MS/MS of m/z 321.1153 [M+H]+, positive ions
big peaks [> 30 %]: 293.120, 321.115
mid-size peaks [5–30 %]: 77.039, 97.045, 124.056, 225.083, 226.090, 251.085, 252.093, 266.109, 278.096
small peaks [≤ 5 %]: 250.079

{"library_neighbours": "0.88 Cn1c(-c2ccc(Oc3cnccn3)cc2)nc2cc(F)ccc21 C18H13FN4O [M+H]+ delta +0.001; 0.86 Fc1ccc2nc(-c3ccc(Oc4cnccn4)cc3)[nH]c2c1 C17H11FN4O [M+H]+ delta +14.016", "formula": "C18H13FN4O", "rdbe": "14", "groups": "benzene ring; imidazole; aryl fluoride", "smiles": "c1cc(Oc2cnccn2)ccc1-c1nc2cc(C)cc(F)c2[nH]1", "instrument": "Bruker timsTOF Pro 2", "collision_energy": "stepped 20/40/60 eV", "ccs": "179.8"}
